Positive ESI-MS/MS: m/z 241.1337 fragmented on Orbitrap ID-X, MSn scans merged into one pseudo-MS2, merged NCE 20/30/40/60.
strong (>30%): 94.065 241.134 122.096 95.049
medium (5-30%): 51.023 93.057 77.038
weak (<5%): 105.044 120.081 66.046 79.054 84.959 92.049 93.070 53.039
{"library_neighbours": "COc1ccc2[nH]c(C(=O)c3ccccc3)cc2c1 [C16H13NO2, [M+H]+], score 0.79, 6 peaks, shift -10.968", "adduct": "[M+H]+", "candidate_formulas": "C7H18ClFN6 (-0.5 ppm), C15H16N2O (+0.7 ppm), C7H20N4O3S (+3.4 ppm), C12H17FN2O2 (-4.1 ppm)", "formula": "C15H16N2O", "precursor_ion": "C15H17N2O+", "diagnostic_ions": "77.038 = phenyl", "smiles": "CCc1ccc(NC(=O)Nc2ccccc2)cc1", "name": "INH14"}
